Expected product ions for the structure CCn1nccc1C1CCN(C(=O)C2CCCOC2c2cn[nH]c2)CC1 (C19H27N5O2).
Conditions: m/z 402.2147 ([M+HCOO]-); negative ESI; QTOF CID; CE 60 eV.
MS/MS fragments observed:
MODERATE [5-30%]: 312.167. INTENSE [above 30% of base peak]: 95.025 [C4H3N2O-], 105.041, 356.203.
Collision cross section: 266.7
